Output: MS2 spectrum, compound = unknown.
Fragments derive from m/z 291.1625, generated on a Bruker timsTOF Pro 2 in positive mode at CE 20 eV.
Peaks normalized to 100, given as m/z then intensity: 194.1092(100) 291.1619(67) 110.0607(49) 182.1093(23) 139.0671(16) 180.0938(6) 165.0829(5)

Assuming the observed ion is [M+H]+, M is 291.1625 - 1.0073 = 290.1552 Da.
Of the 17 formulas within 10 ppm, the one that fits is C15H19FN4O (+3.2 ppm, RDBE 8).
The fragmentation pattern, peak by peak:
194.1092 C10H13FN3+, loss of C5H7NO
182.1093 C9H13FN3+, loss of C6H7NO
180.0938 C9H11FN3+, loss of C6H9NO
139.0671 C7H8FN2+, loss of C8H12N2O
110.0607 C6H8NO+, loss of C9H12FN3
Name: 1-[(4,5-dimethyl-1,3-oxazol-2-yl)methyl]-4-(5-fluoropyridin-2-yl)piperazine; Formula: C15H19FN4O; SMILES: Cc1nc(CN2CCN(c3ccc(F)cn3)CC2)oc1C
